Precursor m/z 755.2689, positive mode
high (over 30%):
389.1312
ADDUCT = [2M+Na]+
NEUTRAL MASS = 366.1413
FORMULA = C18H23FN2O3S
INSTRUMENT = Bruker timsTOF Pro 2
COLLISION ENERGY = 20/40/60 eV combined
CCS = 267.4
